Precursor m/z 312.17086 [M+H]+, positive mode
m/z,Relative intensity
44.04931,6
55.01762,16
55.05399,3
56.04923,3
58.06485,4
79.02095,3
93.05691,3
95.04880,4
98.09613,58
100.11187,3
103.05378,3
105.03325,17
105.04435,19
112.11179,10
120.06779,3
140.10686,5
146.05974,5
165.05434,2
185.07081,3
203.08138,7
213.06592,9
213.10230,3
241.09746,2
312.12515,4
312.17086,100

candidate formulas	C18H21N3O2 (+0.7 ppm), C16H26NO3P (-4.6 ppm), C13H21F4N3O (+4.8 ppm); 13 CHNOPSFCl formulas within 5 ppm
formula	C18H21N3O2
groups	amide; benzene ring; pyrimidine
smiles	O=C(Cn1cnc(-c2ccccc2)cc1=O)N1CCCCCC1
instrument	Orbitrap ID-X
collision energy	merged NCE 20/45/60
